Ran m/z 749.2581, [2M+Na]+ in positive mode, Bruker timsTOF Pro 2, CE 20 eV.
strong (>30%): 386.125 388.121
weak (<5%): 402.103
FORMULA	C18H22ClN3O3
